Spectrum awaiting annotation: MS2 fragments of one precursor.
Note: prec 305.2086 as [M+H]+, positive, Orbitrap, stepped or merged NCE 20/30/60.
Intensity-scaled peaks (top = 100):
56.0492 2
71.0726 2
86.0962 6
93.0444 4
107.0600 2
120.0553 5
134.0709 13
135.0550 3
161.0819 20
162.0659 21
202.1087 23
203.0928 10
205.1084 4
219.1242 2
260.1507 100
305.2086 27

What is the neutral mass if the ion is [M+H]+? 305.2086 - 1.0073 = 304.2013 Da.
Tolerance 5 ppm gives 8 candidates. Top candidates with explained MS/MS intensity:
C15H24N6O +0.5 ppm, 98%
C15H32N2S2 +2.1 ppm, 58%
C12H25FN6O2 -3.2 ppm, 7%
C13H29N4O2P -4.9 ppm, 5%
C14H28N2O5 +4.9 ppm, 5%
Evidence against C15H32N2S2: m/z 202.1087 is matched only by C10H12N5+ from C15H24N6O.
C15H24N6O is favoured by the fragmentation data (+0.5 ppm; RDBE 7).
Major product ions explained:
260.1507 C13H18N5O+, loss of dimethylamine or ethylamine (C2H7N)
203.0928 C10H11N4O+, loss of C5H14N2
202.1087 C10H12N5+, loss of C5H13NO
162.0659 C8H8N3O+, loss of C7H17N3
161.0819 C8H9N4+, loss of C7H16N2O
134.0709 C7H8N3+, loss of C8H17N3O
86.0962 C5H12N+, loss of C10H13N5O
The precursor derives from N-[(2S)-1-(dimethylamino)propan-2-yl]-1,3-dimethyl-5-(2-methyl-1H-imidazol-1-yl)-1H-pyrazole-4-carboxamide (C15H24N6O), SMILES Cc1nn(C)c(-n2ccnc2C)c1C(=O)NC(C)CN(C)C.
